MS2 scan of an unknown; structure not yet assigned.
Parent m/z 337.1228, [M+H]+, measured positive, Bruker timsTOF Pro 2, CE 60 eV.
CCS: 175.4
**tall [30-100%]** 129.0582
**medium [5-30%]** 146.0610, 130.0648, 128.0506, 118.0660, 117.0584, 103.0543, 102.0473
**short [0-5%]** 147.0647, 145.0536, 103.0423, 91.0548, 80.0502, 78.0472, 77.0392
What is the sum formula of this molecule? C16H20N2O4S. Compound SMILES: S(=O)(=O)(c1cccc2cnccc12)N1CC(OC)CC1COC.
